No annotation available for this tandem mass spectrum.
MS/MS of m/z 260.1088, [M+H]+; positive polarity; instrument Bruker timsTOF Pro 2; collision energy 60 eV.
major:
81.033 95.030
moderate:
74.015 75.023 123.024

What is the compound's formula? C15H14FNO2. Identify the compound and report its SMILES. O=C(c1ccc(F)cc1)N(Cc1ccco1)C1CC1.
